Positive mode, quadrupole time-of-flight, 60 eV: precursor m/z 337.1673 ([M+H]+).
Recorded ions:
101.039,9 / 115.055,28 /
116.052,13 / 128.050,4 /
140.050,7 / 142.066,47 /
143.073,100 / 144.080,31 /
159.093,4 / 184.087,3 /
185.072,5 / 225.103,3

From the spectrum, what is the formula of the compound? C19H20N4O2. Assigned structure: Cc1cc(C(=O)N2CCCCC2c2noc(C)n2)c2ccccc2n1.
